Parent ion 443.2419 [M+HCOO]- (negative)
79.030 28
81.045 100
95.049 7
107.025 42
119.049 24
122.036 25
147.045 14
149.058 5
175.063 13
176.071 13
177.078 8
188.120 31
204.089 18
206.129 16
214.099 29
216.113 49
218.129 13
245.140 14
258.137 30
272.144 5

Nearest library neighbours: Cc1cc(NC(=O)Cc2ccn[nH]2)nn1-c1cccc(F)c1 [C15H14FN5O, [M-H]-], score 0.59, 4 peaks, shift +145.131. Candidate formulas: C21H30N6O2 (+1.7 ppm), C19H35N4O3P (-2.5 ppm), C15H35FN6O3S (-9.6 ppm); 53 CHNOPSFCl formulas within 10 ppm. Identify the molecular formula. C21H30N6O2. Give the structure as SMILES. Cc1c(NC(=O)c2cnn(CC(=O)NC3CCCCC3)c2)cnn1C1CCCC1. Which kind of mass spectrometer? Bruker timsTOF Pro 2. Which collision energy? 60 eV. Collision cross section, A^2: 231.2.
